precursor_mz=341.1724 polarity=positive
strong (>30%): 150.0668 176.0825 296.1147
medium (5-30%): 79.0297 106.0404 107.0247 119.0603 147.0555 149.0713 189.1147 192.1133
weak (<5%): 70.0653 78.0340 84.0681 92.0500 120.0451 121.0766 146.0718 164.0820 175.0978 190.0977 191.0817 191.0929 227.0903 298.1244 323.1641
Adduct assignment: [M+H]+
Formula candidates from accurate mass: C17H20N6O2 (+1.0 ppm), C19H26F2OS (-6.2 ppm), C10H25N6O5P (+8.0 ppm), C15H19F3N6 (+8.2 ppm), C12H18F2N10 (-9.6 ppm); 47 CHNOPSFCl formulas within 10 ppm
Which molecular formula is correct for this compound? C17H20N6O2
Write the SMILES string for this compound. CCNC(=O)c1ccc(N2CCN(C(=O)c3cnccn3)CC2)nc1
Instrument: Bruker timsTOF Pro 2
Energy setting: 40 eV
Collision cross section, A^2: 182.0
